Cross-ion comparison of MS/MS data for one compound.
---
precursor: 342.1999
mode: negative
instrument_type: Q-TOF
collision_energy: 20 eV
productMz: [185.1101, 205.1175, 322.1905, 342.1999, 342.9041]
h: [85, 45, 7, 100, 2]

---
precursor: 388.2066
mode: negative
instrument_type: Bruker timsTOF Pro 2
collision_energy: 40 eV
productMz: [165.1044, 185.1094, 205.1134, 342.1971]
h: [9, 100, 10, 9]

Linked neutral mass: 343.2072 from 342.1999 as [M-H]-, 343.2084 from 388.2066 as [M+HCOO]-
Q: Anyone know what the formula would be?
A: C17H27F2N3O2
Q: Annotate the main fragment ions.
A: from the [M+HCOO]- precursor, 342.1971 C17H26F2N3O2-; 185.1094 C9H14FN2O-
Q: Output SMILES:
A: CC(NC(=O)NC1CC(=O)N2CCCCC12)C1CCC(F)(F)CC1
Q: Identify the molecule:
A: 1-[1-(4,4-difluorocyclohexyl)ethyl]-3-(3-oxo-octahydroindolizin-1-yl)urea
